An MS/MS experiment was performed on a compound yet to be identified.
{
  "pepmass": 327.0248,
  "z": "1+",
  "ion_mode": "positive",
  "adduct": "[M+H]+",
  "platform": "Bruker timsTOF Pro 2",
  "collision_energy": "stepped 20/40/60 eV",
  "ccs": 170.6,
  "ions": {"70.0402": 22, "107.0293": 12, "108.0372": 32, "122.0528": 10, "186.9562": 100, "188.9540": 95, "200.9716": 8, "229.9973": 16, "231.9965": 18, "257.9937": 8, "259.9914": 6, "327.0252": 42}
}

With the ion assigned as [M+H]+, the free molecule has mass 327.0248 - 1.0073 = 326.0175.
Elemental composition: C12H12BrFN4O, -1.0 ppm, RDBE 8.
Observed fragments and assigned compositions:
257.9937 C10H10BrFNO+, loss of C2H3N3
229.9973 C9H10BrFN+, loss of C3H3N3O
186.9562 C7H5BrF+, loss of C5H8N4O
108.0372 C7H5F+, loss of C5H8BrN4O
107.0293 C7H4F+, loss of C5H9BrN4O
70.0402 C2H4N3+, loss of C10H9BrFNO
Assign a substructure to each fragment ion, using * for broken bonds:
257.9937 *C(C)C(=O)NCc1cc(Br)ccc1F
186.9562 *Cc1cc(Br)ccc1F
108.0372 *Cc1cc(*)ccc1F
107.0293 *Cc1cc(*)ccc1F
Match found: C12H12BrFN4O / CC(C(=O)NCc1cc(Br)ccc1F)n1cncn1
